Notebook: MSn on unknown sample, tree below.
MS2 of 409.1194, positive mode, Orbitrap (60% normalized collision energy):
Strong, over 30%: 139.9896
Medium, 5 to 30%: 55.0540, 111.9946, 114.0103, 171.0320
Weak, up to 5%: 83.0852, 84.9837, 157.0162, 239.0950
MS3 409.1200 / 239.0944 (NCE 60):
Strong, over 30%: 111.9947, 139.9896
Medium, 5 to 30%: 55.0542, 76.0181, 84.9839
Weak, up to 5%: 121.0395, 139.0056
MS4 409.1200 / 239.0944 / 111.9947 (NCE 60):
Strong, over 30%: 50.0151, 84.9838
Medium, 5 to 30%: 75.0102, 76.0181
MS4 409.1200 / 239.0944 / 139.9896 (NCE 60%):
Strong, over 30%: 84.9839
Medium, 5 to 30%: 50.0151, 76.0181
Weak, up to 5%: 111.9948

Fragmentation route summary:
C19H23Cl2N4O2+, minus C7H7ClN2O gives C12H16ClN2O+, minus C7H13NO gives C5H3ClN+
C19H23Cl2N4O2+, minus C7H7ClN2O gives C12H16ClN2O+, minus C6H13N gives C6H3ClNO+
1. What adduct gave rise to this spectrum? [M+H]+
2. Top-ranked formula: C19H22Cl2N4O2
3. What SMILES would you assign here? C(=O)(NC(CC(C)C)CN(C)C(=O)c1ccncc1Cl)c1ccncc1Cl
